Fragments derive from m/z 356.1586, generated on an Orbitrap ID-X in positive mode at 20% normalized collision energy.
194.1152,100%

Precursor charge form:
[M+H]+
Formulas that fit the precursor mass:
C12H18FN9O3 (-1.0 ppm), C20H22FN3S (-1.5 ppm), C14H30ClN3OS2 (-1.6 ppm), C17H20F3N3O2 (+1.6 ppm), C17H23F2N3OS (-4.7 ppm); 32 CHNOPSFCl formulas within 5 ppm
Formula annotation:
C17H20F3N3O2
Q: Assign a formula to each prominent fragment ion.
194.1152 C9H15F3N+
What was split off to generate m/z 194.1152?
C8H6N2O2
Number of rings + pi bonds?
8
Elucidated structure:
CN(Cc1nnc(-c2ccccc2O)o1)C1CCC(C(F)(F)F)CC1
